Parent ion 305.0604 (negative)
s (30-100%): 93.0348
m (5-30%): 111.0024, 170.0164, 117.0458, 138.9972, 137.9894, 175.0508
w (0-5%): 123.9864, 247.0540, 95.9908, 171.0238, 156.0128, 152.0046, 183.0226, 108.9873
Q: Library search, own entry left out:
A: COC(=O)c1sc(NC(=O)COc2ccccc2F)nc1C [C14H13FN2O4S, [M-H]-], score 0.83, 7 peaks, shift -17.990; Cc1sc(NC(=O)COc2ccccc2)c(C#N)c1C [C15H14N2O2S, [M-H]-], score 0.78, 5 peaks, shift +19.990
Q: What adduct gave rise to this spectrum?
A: [M-H]-
Q: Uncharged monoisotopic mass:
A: 306.0674
Q: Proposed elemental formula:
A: C14H14N2O4S
Q: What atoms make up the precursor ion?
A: C14H13N2O4S-
Q: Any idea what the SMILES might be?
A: c1(C)nc(NC(=O)COc2ccccc2)sc1C(=O)OC
Q: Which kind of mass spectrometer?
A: Bruker timsTOF Pro 2
Q: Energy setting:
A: 40 eV
Q: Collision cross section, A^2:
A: 174.7
